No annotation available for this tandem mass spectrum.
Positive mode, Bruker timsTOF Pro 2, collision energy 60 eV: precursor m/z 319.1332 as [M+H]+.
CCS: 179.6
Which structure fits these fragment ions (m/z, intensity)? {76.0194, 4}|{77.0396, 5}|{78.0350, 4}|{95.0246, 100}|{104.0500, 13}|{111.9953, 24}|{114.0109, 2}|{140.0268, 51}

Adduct [M+H]+ -> M = 319.1332 - 1.0073 = 318.1259 Da
A 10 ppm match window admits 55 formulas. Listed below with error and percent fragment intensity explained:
C14H18N6OS -1.1 ppm, 100%
C11H16F2N6O3 +2.3 ppm, 100%
C16H19ClN4O +3.7 ppm, 100%
C15H19N4O2P +4.3 ppm, 100%
C14H15FN6O2 +5.9 ppm, 100%
No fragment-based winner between C16H19ClN4O and C14H18N6OS; C16H19ClN4O is assigned (+3.7 ppm, RDBE 9).
Subformula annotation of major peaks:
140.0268 C7H7ClN+, loss of C9H13N3O
111.9953 C5H3ClN+, loss of C11H17N3O
104.0500 C7H6N+, loss of C9H14ClN3O
95.0246 C4H3N2O+, loss of C12H17ClN2
78.0350 C5H4N+, loss of C11H16ClN3O
76.0194 C5H2N+, loss of C11H18ClN3O
Which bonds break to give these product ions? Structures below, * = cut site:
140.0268 *C(C)c1ccc(Cl)cn1
111.9953 *c1ccc(Cl)cn1
104.0500 *c1ccc(C(*)C)nc1
95.0246 *C(=O)c1ccnn1*
Our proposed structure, CC(NC(=O)c1ccnn1C1CCCC1)c1ccc(Cl)cn1, matches the formula C16H19ClN4O.
